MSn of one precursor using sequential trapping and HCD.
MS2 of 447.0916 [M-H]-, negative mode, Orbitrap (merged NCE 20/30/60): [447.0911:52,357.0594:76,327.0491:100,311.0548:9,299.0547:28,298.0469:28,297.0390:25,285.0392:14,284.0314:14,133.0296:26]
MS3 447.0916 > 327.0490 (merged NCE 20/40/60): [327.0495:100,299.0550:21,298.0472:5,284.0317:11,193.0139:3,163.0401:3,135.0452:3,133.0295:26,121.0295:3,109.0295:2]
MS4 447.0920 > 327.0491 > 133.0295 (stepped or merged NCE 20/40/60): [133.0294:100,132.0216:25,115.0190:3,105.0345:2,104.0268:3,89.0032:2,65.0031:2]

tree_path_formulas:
C21H19O11- -(C4H8O4)-> C17H11O7- -(C9H6O5)-> C8H5O2-
Suggest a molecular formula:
C21H20O11
Chemotaxonomic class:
Flavonoids / Flavonoid glycosides
Natural-product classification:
Shikimates and Phenylpropanoids / Flavonoids / Flavones
What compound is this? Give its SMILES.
O=c1cc(-c2ccc(O)c(O)c2)oc2c(C3OC(CO)C(O)C(O)C3O)c(O)cc(O)c12
Can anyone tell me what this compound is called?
Orientin
